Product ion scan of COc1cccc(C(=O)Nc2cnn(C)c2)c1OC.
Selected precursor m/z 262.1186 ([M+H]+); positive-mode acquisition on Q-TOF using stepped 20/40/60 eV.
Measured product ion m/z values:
```text
77.040 | 7 C6H5+,
121.029 | 19 C7H5O2+,
122.037 | 28 C5H4N3O+,
149.024 | 7 C8H5O3+,
150.032 | 8,
165.056 | 100 C9H9O3+,
247.096 | 7 C12H13N3O3+,
262.119 | 44 C13H16N3O3+
```
